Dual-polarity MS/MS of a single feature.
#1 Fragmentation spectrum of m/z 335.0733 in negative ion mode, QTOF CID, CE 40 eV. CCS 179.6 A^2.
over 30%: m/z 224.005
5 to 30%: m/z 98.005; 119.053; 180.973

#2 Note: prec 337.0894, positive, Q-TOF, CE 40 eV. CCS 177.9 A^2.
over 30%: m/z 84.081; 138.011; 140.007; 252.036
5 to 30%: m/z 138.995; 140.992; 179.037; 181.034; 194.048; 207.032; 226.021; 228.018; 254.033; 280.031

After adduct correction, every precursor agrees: 336.0806 from 335.0733 as [M-H]-, 336.0821 from 337.0894 as [M+H]+.
formula	C15H17ClN4OS
fragments	from the [M-H]- precursor, 224.005 C9H7ClN3S-
smiles	CC(Sc1nnc(-c2ccccc2Cl)n1C)C(=O)NC1CC1
